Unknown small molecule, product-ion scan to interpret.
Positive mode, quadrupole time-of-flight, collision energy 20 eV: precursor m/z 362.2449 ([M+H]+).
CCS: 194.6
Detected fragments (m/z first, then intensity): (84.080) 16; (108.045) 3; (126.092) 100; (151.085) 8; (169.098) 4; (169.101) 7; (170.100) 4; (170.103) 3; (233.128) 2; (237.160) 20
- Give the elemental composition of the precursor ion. C20H32N3O3+
- Peak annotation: 237.160 C13H21N2O2+; 169.098 C8H13N2O2+; 151.085 C8H11N2O+; 126.092 C7H12NO+; 108.045 C6H6NO+; 84.080 C5H10N+
- What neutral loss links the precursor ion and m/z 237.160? C7H11NO
- What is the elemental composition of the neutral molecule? C20H31N3O3
- Structure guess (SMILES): C(C)(=O)N1CCCCC1c1ccc(C(=O)NCCOC2CCCC2)n1C
